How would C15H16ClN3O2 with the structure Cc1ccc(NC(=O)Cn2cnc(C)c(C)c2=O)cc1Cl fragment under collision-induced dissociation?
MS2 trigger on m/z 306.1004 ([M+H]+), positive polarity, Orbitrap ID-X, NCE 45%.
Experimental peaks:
98.0600 ... 0.09
125.0709 ... 1.00
137.0710 ... 0.07
147.0679 ... 0.05
154.0419 ... 0.06
155.0816 ... 0.03
165.0660 ... 0.04
306.1010 ... 0.05
